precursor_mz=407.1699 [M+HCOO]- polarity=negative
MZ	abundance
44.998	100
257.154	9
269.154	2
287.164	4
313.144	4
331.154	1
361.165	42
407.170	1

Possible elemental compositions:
C17H18N10 (+0.3 ppm), C14H27N4O5P (-0.6 ppm), C9H19F5N10 (+0.7 ppm), C20H26O6 (-3.4 ppm), C16H22F4N4O (-3.5 ppm); 33 CHNOPSFCl formulas within 5 ppm
Which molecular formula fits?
C20H26O6
Class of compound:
Prenol lipids
Which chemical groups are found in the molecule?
lactone; ketone; alcohol
Assigned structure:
C=C1C(=O)C23CC1CC(O)C2C12COC(O)C1C(C)(C)CCC2OC3=O
Name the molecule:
Nodosin
Instrument:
Orbitrap ID-X
Collision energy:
NCE 30%
